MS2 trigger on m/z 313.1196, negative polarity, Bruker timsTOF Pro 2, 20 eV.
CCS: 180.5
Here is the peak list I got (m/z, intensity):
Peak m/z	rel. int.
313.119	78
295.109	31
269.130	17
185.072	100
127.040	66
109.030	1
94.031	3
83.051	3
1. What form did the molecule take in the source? [M-H]-
2. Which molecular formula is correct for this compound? C17H18N2O4
3. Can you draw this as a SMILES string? CC(C)(CC(=O)Nc1cccc(Oc2ccccn2)c1)C(=O)O
